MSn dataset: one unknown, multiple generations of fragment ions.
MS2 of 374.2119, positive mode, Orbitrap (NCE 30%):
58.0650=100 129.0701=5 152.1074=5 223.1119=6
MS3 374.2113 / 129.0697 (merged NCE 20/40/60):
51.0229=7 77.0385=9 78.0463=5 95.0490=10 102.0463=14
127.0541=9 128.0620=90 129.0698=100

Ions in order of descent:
C25H28NO2+, minus C15H19NO2 gives C10H9+
Adduct	[M+H]+
Formula	C25H27NO2
Class	Phenylpropanoids and polyketides > Stilbenes
Smiles	CCC(=C(c1ccc(O)cc1)c1ccc(OCCNC)cc1)c1ccccc1
Name	Endoxifen
